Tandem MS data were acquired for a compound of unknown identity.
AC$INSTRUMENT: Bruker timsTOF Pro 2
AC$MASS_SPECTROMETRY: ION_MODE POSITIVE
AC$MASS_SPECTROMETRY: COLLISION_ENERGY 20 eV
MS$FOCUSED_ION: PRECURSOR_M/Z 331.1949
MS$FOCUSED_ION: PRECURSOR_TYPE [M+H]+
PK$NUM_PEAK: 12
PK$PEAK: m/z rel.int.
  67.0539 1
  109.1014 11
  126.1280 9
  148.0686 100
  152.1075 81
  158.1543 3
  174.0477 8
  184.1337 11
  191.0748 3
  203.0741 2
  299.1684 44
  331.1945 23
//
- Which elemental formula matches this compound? C15H24F2N4O2
- Present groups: methoxy; urea; pyrazole
- Deduced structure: COCCC1(CNC(=O)Nc2cnn(CC(F)F)c2)CCCC1
